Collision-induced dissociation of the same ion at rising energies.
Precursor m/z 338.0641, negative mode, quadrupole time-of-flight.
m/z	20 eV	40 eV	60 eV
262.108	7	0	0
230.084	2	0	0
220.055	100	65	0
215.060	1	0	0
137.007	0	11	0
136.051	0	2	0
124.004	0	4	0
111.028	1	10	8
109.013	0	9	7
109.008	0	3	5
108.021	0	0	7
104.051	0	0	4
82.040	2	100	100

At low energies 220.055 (C10H10N3OS-) dominates the spectrum; 82.040 (C3H4N3-) does so at high energies.
Ion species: [M-H]-. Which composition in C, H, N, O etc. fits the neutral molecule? C14H17N3O3S2. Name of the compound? N-[1-(1,1-dioxo-1lambda6-thiolan-3-yl)-1H-pyrazol-5-yl]-3-(thiophen-2-yl)propanamide. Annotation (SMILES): O=C(CCc1cccs1)Nc1ccnn1C1CCS(=O)(=O)C1.
